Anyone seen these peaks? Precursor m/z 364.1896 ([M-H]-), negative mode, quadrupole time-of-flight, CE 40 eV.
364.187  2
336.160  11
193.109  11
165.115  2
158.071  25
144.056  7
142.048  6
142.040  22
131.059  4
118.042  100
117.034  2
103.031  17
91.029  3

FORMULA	C19H23N7O
PRECURSOR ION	C19H22N7O-
FRAGMENTS	336.160 C17H18N7O-, 158.071 C9H8N3-, 142.040 C8H4N3-, 118.042 C6H4N3-, 103.031 C6H3N2-
SMILES	Cc1nc(C(=O)N(C)C)nc(N2CCC(Nc3ccnc(C#N)c3)C2)c1C
